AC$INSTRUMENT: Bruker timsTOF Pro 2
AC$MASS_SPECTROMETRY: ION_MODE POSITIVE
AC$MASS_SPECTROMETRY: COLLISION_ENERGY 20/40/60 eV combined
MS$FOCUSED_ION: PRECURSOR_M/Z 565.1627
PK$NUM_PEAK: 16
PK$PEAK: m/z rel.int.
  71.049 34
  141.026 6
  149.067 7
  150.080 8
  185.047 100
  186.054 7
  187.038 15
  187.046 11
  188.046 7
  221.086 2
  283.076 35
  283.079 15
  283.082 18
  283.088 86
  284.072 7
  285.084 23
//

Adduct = [2M+H]+
Formula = C13H15ClN2O3
Fragments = 186.054 C11H8NO2+; 71.049 C4H7O+
Smiles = CC(=O)Nc1ccc(NC(=O)C2CCCO2)cc1Cl
